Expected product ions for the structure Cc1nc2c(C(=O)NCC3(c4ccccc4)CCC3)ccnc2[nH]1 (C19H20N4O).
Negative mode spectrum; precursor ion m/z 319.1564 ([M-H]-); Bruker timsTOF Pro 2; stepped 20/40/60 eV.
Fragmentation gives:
> 116.026,4
> 131.049,24
> 132.057,60
> 291.127,42
> 319.157,100
CCS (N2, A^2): 179.8
